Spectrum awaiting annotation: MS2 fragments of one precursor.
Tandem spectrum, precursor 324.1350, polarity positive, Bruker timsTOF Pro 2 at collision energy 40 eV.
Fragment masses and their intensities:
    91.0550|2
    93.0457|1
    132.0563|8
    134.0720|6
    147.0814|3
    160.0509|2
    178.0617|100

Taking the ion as [M+H]+, the neutral mass is 324.1350 - 1.0073 = 323.1277 Da.
How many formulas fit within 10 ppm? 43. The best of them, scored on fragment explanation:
C11H17N9OS +0.1 ppm, 100%
C15H18FN3O4 -1.3 ppm, 100%
C18H17N3O3 +2.3 ppm, 100%
C16H22NO4P -2.9 ppm, 100%
Candidate C18H17N3O3 preferred (+2.3 ppm, RDBE 12); candidates such as C11H17N9OS achieve the same coverage only with more heteroatom kinds.
The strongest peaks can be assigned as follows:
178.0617 C8H8N3O2+, loss of C10H10O
134.0720 C7H8N3+, loss of C11H10O3
132.0563 C7H6N3+, loss of C11H12O3
Confirmed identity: (3,4-dihydro-2H-1-benzopyran-4-yl)methyl 3-methyl-3H-imidazo[4,5-b]pyridine-6-carboxylate, C18H17N3O3, Cn1cnc2cc(C(=O)OCC3CCOc4ccccc43)cnc21
